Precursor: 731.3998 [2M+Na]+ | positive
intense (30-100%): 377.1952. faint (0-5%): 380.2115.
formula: C20H26N4O2
instrument: Bruker timsTOF Pro 2
collision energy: stepped 20/40/60 eV
ccs: 269.0
